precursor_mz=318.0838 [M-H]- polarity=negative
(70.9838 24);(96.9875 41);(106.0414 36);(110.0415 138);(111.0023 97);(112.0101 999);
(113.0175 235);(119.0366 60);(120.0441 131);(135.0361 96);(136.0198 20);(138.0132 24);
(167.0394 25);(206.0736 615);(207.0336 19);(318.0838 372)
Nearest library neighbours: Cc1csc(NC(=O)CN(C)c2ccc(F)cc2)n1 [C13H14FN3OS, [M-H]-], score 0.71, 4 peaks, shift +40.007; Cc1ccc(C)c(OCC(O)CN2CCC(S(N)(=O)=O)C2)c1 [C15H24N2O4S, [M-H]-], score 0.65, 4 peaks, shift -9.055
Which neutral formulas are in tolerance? C14H14FN5OS (+2.4 ppm), C19H11F2N3 (-3.2 ppm), C11H18FN5OS2 (-8.2 ppm); 56 CHNOPSFCl formulas within 10 ppm
Based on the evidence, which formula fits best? C14H14FN5OS
Structure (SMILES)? Cc1cn2nc(N(C)CC(=O)Nc3cccc(F)c3)sc2n1
Instrument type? Bruker timsTOF Pro 2
Which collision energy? stepped 20/40/60 eV
Collision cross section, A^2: 177.0
